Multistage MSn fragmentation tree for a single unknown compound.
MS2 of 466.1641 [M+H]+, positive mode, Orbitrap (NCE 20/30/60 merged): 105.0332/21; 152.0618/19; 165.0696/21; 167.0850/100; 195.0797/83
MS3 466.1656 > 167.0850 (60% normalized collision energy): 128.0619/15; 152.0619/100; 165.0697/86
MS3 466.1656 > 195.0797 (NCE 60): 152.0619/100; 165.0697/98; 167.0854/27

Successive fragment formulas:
C29H24NO5+ -(C16H13NO5)-> C13H11+
C29H24NO5+ -(C15H13NO4)-> C14H11O+
Question: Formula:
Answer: C29H23NO5
Question: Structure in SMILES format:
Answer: O=C(OC(C(=O)c1ccccc1)c1ccccc1)c1cccc(N2C(=O)C3CC=CCC3C2=O)c1
